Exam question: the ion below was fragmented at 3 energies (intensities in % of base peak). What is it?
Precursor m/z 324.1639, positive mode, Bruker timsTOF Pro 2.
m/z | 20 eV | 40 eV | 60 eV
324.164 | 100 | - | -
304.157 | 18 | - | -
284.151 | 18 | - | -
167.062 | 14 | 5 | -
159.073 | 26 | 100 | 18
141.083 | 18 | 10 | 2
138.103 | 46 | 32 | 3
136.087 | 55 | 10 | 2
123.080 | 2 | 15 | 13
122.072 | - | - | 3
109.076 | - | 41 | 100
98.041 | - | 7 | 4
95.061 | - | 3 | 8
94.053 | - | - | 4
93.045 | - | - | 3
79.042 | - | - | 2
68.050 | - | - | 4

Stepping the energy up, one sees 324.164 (C15H20F2N5O+) lose its lead to 109.076 (C6H9N2+).
ADDUCT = [M+H]+
FRAGMENTS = 304.157 C15H19FN5O+; 284.151 C15H18N5O+; 167.062 C8H8FN2O+; 159.073 C7H9F2N2+; 141.083 C7H10FN2+; 138.103 C7H12N3+; 136.087 C7H10N3+; 109.076 C6H9N2+
FORMULA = C15H19F2N5O
SMILES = Cc1nn(C(F)F)c(C)c1CC(=O)Nc1cccnc1N(C)C
NAME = 2-[1-(difluoromethyl)-3,5-dimethyl-1H-pyrazol-4-yl]-N-[2-(dimethylamino)pyridin-3-yl]acetamide
